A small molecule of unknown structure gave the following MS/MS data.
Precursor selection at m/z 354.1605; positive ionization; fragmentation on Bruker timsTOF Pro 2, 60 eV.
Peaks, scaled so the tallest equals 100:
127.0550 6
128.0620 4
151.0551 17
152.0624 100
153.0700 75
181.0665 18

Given [M+H]+, one obtains M = 354.1605 - 1.0073 = 353.1532 Da.
Candidate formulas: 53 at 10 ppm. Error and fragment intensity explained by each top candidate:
C23H19N3O +1.2 ppm, 100%
C20H20FN3O2 -2.1 ppm, 100%
C13H17F2N9O +2.3 ppm, 100%
C21H24NO2P -3.5 ppm, 100%
Parsimony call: C23H19N3O (+1.2 ppm, RDBE 16) beats C20H20FN3O2, which covers the fragments equally but needs more heteroatom kinds.
Diagnostic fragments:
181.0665 C13H9O+, loss of C10H11N3
153.0700 C12H9+, loss of C11H11N3O
152.0624 C12H8+, loss of C11H12N3O
151.0551 C12H7+, loss of C11H13N3O
All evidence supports C23H19N3O with the connectivity Cc1n[nH]c(-c2ccccc2)c1NC(=O)c1ccc(-c2ccccc2)cc1.
